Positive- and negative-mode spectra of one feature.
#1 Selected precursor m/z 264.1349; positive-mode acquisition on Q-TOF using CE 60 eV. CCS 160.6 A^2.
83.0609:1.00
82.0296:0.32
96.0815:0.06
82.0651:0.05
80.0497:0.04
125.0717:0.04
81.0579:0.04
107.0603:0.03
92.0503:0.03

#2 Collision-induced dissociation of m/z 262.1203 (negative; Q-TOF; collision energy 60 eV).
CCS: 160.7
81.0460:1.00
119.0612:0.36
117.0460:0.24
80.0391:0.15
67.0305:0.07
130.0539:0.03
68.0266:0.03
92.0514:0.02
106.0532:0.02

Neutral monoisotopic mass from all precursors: 263.1276 from 264.1349 as [M+H]+, 263.1276 from 262.1203 as [M-H]-.
FORMULA: C13H17N3O3
FRAGMENTS: from the [M+H]+ precursor, 96.0815 C6H10N+; 83.0609 C4H7N2+; 82.0651 C5H8N+; 82.0296 C4H4NO+; 80.0497 C5H6N+
SMILES: Cn1cncc1C1C(C(=O)O)CCC(=O)N1C1CC1
NAME: rac-(2R,3R)-1-cyclopropyl-2-(1-methyl-1H-imidazol-5-yl)-6-oxopiperidine-3-carboxylic acid
